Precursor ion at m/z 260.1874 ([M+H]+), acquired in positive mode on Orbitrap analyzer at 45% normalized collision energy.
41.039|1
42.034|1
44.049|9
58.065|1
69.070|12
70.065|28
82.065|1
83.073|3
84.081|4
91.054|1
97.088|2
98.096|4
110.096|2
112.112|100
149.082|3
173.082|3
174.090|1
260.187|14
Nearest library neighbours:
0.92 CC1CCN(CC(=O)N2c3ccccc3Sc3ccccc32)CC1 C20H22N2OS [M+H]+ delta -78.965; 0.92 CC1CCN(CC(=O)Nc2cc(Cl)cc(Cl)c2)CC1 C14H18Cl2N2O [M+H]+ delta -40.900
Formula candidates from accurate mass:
C14H21N5 (+1.7 ppm), C11H22FN5O (-2.8 ppm)
Provide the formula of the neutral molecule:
C14H21N5
Translate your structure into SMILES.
CC1CCN(C)CC1N(C)c1ncnc2[nH]ccc12
